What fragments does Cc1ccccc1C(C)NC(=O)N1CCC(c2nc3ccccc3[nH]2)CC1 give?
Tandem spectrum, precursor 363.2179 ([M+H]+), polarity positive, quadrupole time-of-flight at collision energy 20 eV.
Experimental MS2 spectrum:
119.086[24]
202.134[4]
228.113[42]
245.140[100]
363.218[26]
Collision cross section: 182.4
